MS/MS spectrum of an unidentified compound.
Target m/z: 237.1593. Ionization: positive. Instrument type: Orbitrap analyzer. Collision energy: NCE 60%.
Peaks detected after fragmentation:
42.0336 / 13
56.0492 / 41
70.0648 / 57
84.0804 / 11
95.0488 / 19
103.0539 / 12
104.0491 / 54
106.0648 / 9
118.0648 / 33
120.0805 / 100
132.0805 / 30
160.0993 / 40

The [M+H]+ assignment implies a neutral mass of 237.1593 - 1.0073 = 236.1520 Da.
5 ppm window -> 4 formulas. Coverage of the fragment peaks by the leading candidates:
C8H21ClN6 +1.7 ppm, 29%
C13H20N2O2 -1.9 ppm, 100%
C6H17FN8O +4.6 ppm, 96%
With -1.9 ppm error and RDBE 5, C13H20N2O2 fits the fragments better than the alternatives.
Fragment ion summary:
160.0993 C10H12N2+, loss of C3H9O2
120.0805 C8H10N+, loss of C5H11NO2
104.0491 C7H6N+, loss of C6H15NO2
70.0648 C4H8N+, loss of C9H13NO2
56.0492 C3H6N+, loss of C10H15NO2
Substructure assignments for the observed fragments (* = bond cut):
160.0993 *N1CCN(c2ccccc2)CC1
Into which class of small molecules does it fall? Piperazines
Match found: C13H20N2O2 / OCC(O)CN1CCN(c2ccccc2)CC1
